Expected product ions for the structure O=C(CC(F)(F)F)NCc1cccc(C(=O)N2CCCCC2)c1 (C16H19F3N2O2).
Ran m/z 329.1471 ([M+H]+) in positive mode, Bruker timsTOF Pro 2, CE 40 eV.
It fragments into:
s (over 30%): 119.049. m (5 to 30%): 91.054, 244.058, 152.051. w (up to 5%): 224.052, 329.147, 106.065.
